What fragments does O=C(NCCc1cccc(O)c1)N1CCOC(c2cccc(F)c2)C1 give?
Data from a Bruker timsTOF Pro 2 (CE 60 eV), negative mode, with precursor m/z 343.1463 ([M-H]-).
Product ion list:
- 107.052 <100>
- 95.031 <44> = C6H4F-
- 137.041 <13> = C8H6FO-
- 134.042 <12> = C8H5FN-
- 119.050 <11> = C8H7O-
- 75.025 <10>
- 119.031 <4> = C8H4F-
- 121.046 <4> = C8H6F-
- 150.075 <4> = C9H9FN-
- 137.045 <3>
- 136.077 <3> = C8H10NO-
